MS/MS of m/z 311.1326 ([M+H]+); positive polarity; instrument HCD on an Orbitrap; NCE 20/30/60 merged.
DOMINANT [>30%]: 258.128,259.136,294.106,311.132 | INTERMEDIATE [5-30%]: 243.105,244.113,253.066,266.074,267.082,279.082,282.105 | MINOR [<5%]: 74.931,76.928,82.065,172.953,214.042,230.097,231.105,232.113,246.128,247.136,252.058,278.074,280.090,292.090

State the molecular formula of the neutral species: C19H19ClN2. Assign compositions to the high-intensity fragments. 294.106 C19H17ClN+, 282.105 C18H17ClN+, 279.082 C18H14ClN+, 267.082 C17H14ClN+, 259.136 C19H17N+, 258.128 C19H16N+, 244.113 C18H14N+, 243.105 C18H13N+. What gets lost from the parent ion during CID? H3N (ammonia) to 294.106. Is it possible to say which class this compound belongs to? Organoheterocyclic compounds / Benzocycloheptapyridines. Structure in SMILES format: Clc1ccc2c(c1)CCc1cccnc1C2=C1CCNCC1. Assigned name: Desloratadine.
